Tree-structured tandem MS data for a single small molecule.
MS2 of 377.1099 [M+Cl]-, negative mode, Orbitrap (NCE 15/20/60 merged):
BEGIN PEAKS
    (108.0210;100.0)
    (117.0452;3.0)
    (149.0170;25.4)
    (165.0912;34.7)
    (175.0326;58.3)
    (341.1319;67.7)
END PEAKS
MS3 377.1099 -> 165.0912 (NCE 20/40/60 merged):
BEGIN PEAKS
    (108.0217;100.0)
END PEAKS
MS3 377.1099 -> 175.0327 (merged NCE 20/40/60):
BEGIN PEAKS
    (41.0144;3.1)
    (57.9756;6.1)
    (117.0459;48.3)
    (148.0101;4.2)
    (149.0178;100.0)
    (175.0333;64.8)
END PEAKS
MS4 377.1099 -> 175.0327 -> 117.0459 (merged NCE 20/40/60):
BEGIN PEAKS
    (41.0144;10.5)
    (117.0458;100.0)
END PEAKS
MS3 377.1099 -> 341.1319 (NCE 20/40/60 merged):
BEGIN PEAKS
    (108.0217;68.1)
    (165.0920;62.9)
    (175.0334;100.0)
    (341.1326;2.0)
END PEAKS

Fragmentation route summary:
C19H22ClN2O2S- -(C9H9ClN2S)-> C10H13O2-
C19H22ClN2O2S- -(ClH)-> C19H21N2O2S-
State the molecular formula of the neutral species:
C19H22N2O2S
Exam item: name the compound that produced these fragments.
4-(2-benzimidazol-2-ylthioethoxy)-1-(methylpropoxy)benzene
Propose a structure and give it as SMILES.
CCC(C)Oc1ccc(OCCSc2nc3ccccc3[nH]2)cc1
